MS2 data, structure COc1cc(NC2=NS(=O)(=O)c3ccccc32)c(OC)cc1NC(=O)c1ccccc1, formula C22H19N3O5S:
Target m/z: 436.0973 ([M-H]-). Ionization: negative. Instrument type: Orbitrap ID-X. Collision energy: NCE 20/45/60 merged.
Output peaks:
m/z 102.0340 3 = C7H4N-, 118.0289 3 = C7H4NO-, 144.0443 10, 163.0136 8, 167.0601 36, 181.0062 4 = C7H5N2O2S-, 181.0631 23, 181.9903 4, 195.0548 2, 205.0058 2, 209.0579 7, 211.0497 3, 286.0964 6, 314.0914 5, 326.0909 3, 342.0861 5, 378.0530 26, 406.0481 100 = C20H12N3O5S-, 421.0720 4 = C21H15N3O5S-, 436.0953 89 = C22H18N3O5S-
